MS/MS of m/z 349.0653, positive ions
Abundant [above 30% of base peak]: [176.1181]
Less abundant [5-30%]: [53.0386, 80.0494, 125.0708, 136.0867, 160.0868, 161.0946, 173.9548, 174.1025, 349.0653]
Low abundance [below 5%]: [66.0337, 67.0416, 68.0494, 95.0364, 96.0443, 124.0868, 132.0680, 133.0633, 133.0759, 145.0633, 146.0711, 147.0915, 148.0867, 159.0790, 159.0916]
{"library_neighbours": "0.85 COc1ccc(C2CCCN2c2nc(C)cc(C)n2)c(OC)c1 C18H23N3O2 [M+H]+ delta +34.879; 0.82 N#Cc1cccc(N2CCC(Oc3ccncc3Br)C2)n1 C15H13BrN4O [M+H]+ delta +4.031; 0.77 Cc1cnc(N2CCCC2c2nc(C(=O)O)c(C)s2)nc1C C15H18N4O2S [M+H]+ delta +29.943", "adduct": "[M+H]+", "formula": "C15H17BrN4O", "fragments": "176.1181 C10H14N3+, 174.1025 C10H12N3+, 161.0946 C9H11N3+", "groups": "pyridine, pyrrolidine, pyrimidine, aryl bromide", "smiles": "CCc1cnc(N2CCC(Oc3ccncc3Br)C2)nc1", "instrument": "Orbitrap ID-X, MSn scans merged into one pseudo-MS2", "collision_energy": "stepped or merged NCE 20/30/40/45/60"}
